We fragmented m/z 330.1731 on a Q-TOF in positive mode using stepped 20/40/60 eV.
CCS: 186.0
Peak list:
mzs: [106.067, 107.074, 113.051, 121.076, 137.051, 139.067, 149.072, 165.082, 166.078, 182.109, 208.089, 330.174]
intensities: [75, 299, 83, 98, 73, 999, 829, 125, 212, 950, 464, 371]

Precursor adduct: [M+H]+. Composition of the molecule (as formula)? C17H20FN5O. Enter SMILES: c1ccnc(N2CCN(C(=O)NCc3ccncc3C)CC2)c1F. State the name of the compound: 4-(3-fluoropyridin-2-yl)-N-[(3-methylpyridin-4-yl)methyl]piperazine-1-carboxamide.
